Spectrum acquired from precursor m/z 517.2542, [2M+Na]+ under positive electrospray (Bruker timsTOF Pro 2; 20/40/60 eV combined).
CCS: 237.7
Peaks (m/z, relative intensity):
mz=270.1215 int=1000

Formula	C13H17N3O2
